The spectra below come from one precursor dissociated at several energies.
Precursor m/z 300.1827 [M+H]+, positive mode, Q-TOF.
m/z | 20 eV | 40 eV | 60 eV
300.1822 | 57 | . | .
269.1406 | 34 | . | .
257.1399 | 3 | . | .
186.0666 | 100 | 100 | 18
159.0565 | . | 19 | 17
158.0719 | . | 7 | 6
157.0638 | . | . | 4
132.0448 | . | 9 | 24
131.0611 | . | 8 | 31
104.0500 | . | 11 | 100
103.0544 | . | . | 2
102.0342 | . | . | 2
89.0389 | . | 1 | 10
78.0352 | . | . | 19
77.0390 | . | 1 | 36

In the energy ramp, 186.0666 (C10H8N3O+) starts as the base peak and 104.0500 (C7H6N+) ends as it.
FRAGMENTS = 269.1406 C15H17N4O+; 186.0666 C10H8N3O+; 132.0448 C8H6NO+; 104.0500 C7H6N+; 89.0389 C7H5+; 78.0352 C5H4N+; 77.0390 C6H5+
FORMULA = C16H21N5O
SMILES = CNC1CCN(C(=O)c2ccc(-n3cncn3)c(C)c2)CC1
